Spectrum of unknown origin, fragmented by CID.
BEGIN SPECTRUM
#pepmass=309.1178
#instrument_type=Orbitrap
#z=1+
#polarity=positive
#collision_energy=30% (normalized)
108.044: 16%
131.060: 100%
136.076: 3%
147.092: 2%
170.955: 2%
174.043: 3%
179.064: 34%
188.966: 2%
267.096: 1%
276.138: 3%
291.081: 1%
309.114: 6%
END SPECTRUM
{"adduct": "[M+H]+", "formula": "C17H16N4S", "groups": "thioether, benzene ring, imidazole", "smiles": "CCn1c(SCc2nc3ccccc3[nH]2)nc2ccccc21"}
